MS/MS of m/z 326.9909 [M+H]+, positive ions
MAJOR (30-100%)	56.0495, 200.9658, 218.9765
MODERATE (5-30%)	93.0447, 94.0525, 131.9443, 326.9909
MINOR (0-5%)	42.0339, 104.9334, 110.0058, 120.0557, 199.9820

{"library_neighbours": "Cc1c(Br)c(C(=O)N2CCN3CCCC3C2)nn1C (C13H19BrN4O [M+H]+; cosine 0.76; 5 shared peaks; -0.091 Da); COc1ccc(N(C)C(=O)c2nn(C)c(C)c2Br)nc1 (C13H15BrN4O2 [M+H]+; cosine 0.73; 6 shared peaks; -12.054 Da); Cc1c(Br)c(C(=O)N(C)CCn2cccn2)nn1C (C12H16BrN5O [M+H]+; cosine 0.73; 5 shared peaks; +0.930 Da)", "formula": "C11H11BrN4OS", "smiles": "Cc1c(Br)c(C(=O)NN=Cc2ccsc2)nn1C", "instrument": "Orbitrap ID-X, MSn scans merged into one pseudo-MS2", "collision_energy": "stepped or merged NCE 20/30/40/60"}
